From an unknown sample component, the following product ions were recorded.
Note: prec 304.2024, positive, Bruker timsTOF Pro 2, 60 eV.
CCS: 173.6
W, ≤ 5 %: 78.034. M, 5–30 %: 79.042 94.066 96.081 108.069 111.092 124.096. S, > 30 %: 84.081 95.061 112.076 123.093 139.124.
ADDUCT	[M+H]+
NEUTRAL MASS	303.1947
DIAGNOSTIC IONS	84.081 = tetrahydropyridinium (piperidine type)
FORMULA	C17H25N3O2
SMILES	CCCC(=O)N1CCCC(C(=O)N(CC)c2ccncc2)C1
